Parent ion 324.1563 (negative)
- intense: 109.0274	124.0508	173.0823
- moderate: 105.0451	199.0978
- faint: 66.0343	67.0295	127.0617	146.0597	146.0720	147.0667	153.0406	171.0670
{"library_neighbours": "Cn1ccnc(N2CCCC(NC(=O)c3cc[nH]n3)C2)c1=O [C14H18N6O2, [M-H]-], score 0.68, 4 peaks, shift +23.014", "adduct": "[M-H]-", "candidate_formulas": "C15H23N3O5 (-0.6 ppm), C16H24FN3OS (+3.6 ppm), C16H19N7O (-4.7 ppm); 15 CHNOPSFCl formulas within 5 ppm", "formula": "C16H19N7O", "fragments": "173.0823 C9H9N4-, 124.0508 C5H6N3O-, 105.0451 C6H5N2-", "smiles": "COc1cc(N2CCN(c3ncnc4cc(C)[nH]c34)CC2)ncn1", "instrument": "Orbitrap ID-X", "collision_energy": "60% (normalized)"}
